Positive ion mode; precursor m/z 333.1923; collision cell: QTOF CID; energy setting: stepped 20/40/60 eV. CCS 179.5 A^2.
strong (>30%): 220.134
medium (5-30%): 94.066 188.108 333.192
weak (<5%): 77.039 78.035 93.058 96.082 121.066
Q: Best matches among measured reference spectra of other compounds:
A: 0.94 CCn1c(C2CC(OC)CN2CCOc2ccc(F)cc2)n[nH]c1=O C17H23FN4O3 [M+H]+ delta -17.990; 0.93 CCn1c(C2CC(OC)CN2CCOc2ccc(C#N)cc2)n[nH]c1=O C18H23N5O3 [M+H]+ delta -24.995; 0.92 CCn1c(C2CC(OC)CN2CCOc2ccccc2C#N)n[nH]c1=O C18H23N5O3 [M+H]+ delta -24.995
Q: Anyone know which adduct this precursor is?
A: [M+H]+
Q: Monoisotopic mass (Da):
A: 332.1848
Q: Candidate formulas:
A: C17H24N4O3 (+0.6 ppm), C16H28O7 (+4.6 ppm), C17H27ClF2N2 (+5.8 ppm), C17H24F4N2 (-7.6 ppm); 25 CHNOPSFCl formulas within 10 ppm
Q: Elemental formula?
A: C17H24N4O3
Q: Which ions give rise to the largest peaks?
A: 220.134 C13H18NO2+; 188.108 C12H14NO+; 94.066 C6H8N+
Q: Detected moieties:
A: methoxy, tertiary amine, benzene ring, pyrrolidine
Q: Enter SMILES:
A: CCn1c(C2CC(OC)CN2CCOc2ccccc2)n[nH]c1=O
